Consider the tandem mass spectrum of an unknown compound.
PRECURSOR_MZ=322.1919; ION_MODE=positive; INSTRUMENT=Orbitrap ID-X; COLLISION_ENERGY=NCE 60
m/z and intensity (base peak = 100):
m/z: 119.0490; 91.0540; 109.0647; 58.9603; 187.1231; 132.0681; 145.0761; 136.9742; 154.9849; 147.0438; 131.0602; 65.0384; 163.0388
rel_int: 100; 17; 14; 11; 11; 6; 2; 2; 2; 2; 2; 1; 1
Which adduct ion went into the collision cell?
[M+H-H2O]+
Neutral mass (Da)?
339.1947
What's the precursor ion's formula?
C20H24N3O+
Peak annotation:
187.1231 C12H15N2+; 132.0681 C8H8N2+; 119.0490 C8H7O+; 91.0540 C7H7+
Formula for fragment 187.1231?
C12H15N2+
Going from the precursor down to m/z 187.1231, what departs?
C8H9NO
Best-fit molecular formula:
C20H25N3O2
Double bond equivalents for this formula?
10
Can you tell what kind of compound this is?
Anilides
Notes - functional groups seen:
amide, aniline nitrogen, benzene ring
Tentative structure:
C(CCCNC(=O)c1ccc(C)cc1)CC(=O)Nc1ccccc1N
